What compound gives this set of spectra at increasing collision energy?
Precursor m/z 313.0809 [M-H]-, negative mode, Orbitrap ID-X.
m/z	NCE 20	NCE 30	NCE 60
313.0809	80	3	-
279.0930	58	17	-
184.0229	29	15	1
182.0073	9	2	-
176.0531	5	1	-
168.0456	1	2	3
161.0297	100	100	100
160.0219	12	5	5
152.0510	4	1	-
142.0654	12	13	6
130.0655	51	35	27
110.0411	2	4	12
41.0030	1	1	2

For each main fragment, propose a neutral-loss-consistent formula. 184.0229 C11H6NS-; 161.0297 C9H7NS-; 160.0219 C9H6NS-; 130.0655 C9H8N-; 110.0411 C6H5FN-. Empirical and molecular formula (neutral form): C17H15FN2OS. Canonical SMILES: Cc1[nH]c2ccccc2c1SCC(=O)Nc1ccc(F)cc1.
